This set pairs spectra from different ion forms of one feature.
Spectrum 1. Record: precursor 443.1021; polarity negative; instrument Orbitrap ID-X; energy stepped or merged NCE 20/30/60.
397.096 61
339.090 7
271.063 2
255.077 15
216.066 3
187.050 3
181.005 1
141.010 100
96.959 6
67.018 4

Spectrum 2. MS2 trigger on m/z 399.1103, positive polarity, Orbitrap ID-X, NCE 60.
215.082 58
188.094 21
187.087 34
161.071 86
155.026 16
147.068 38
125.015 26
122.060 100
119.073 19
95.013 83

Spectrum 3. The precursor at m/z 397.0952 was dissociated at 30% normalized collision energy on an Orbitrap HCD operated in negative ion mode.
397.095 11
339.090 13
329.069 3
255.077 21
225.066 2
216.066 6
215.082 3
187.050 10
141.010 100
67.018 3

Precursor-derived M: 398.1039 from 443.1021 as [M+HCOO]-, 398.1030 from 399.1103 as [M+H]+, 398.1025 from 397.0952 as [M-H]-.
formula: C21H19ClN2O4
fragments: from the [M+HCOO]- precursor, 397.096 C21H18ClN2O4-; 339.090 C19H16ClN2O2-; 255.077 C14H11N2O3-; 67.018 C4H3O-
smiles: Cc1ccc(NC(=O)c2ccco2)cc1NC(=O)COc1ccc(Cl)cc1C
